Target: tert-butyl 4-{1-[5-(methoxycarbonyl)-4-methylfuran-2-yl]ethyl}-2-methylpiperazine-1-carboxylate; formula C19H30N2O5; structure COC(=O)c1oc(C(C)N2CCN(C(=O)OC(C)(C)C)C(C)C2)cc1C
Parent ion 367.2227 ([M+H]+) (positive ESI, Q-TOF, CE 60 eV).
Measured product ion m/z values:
<ms2>
<Peak MZ="167.0709" relInt="35" label="C9H11O3+"/>
<Peak MZ="139.0763" relInt="13" label="C8H11O2+"/>
<Peak MZ="135.0445" relInt="3" label="C8H7O2+"/>
<Peak MZ="111.0811" relInt="4" label="C7H11O+"/>
<Peak MZ="107.0499" relInt="95" label="C7H7O+"/>
<Peak MZ="101.1083" relInt="11" label="C5H13N2+"/>
<Peak MZ="96.0578" relInt="5" label="C6H8O+"/>
<Peak MZ="79.0546" relInt="43" label="C6H7+"/>
<Peak MZ="77.0389" relInt="100" label="C6H5+"/>
</ms2>
